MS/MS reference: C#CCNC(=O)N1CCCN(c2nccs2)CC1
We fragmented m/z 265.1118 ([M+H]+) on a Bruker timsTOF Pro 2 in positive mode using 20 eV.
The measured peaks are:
- 127.0326 (4) C5H7N2S+
- 141.0488 (6) C6H9N2S+
- 182.0389 (17) C7H8N3OS+
- 182.0746 (2) C8H12N3S+
- 184.0908 (100) C8H14N3S+
- 186.0873 (6)
- 210.0701 (69) C9H12N3OS+
- 212.0680 (4)
- 265.1125 (31) C12H17N4OS+
Ion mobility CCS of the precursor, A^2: 150.5
